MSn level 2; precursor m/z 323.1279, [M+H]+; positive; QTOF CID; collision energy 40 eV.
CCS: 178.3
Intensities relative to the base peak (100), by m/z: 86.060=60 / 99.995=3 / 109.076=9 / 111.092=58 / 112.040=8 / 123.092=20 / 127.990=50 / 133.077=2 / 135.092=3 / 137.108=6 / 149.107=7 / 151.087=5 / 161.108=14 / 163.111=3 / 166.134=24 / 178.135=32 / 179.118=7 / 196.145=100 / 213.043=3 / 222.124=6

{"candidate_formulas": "C18H20F2OS (+1.0 ppm), C15H19ClN4O2 (+3.0 ppm), C14H19N4O3P (+3.6 ppm); 58 CHNOPSFCl formulas within 10 ppm", "formula": "C15H19ClN4O2", "smiles": "Cc1nn(C)c(C)c1C1OCCC1NC(=O)c1cc(Cl)c[nH]1"}
